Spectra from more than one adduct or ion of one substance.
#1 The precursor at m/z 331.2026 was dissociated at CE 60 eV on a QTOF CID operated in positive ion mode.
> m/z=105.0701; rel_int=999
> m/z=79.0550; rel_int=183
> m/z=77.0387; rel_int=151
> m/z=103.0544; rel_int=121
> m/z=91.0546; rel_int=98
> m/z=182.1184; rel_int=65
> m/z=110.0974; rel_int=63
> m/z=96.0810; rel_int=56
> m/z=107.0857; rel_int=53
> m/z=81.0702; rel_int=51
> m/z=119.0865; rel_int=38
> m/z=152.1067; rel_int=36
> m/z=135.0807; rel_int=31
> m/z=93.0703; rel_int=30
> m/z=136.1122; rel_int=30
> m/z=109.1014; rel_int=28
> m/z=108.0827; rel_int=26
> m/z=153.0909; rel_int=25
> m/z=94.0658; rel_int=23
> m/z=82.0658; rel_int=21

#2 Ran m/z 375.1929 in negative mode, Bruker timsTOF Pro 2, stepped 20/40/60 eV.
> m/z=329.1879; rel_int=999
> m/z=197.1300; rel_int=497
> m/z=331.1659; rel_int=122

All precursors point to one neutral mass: 330.1953 from 331.2026 as [M+H]+; 330.1947 from 375.1929 as [M+HCOO]-.
Formula: C19H26N2O3
Fragments: from the [M+HCOO]- precursor, 329.1879 C19H25N2O3-; 197.1300 C10H17N2O2-
Smiles: O=C(Cc1ccc(C)cc1)N1CCC(C2OCCC2C(N)=O)CC1
